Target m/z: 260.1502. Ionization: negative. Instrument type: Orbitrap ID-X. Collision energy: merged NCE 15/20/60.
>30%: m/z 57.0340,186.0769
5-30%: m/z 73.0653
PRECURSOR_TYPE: [M-H]-. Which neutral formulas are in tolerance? C12H23NO5 (-0.6 ppm), C8H19F4N5 (-0.7 ppm), C13H27NS2 (-3.9 ppm), C13H24FNOS (+4.6 ppm). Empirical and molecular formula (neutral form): C12H23NO5. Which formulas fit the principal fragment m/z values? 186.0769 C8H12NO4-, 73.0653 C4H9O-, 57.0340 C3H5O-. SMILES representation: CC(C)(C)OCC(NC(=O)OC(C)(C)C)C(=O)O. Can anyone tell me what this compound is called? Boc-Ser(tBu)-OH.
